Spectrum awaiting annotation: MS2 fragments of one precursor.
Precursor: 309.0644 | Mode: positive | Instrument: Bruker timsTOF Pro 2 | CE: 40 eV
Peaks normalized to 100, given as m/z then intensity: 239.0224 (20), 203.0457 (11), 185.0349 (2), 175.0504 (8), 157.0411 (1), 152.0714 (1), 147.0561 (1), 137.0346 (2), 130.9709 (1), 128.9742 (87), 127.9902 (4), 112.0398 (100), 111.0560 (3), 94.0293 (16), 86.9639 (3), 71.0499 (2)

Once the [M+H]+ adduct is accounted for, M = 309.0644 - 1.0073 = 308.0571 Da.
Taking C14H13ClN2O4 from the 77 candidates at 10 ppm (+2.4 ppm error, RDBE 9).
The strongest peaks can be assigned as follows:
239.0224 C10H8ClN2O3+, loss of C4H6O
203.0457 C10H7N2O3+, loss of C4H7ClO
175.0504 C9H7N2O2+, loss of C5H7ClO2
128.9742 C5H2ClO2+, loss of C9H12N2O2
127.9902 C5H3ClNO+, loss of C9H11NO3
112.0398 C5H6NO2+, loss of C9H8ClNO2
94.0293 C5H4NO+, loss of C9H10ClNO3
Suggested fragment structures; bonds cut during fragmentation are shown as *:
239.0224 *Oc1cc(NC(=O)c2ccoc2Cl)ccn1
203.0457 *Oc1cc(NC(=O)c2ccoc2*)ccn1
128.9742 *C(=O)c1ccoc1Cl
112.0398 *NC(=O)c1ccoc1*
The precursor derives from 2-chloro-N-[2-(oxolan-3-yloxy)pyridin-4-yl]furan-3-carboxamide (C14H13ClN2O4), SMILES O=C(Nc1ccnc(OC2CCOC2)c1)c1ccoc1Cl.
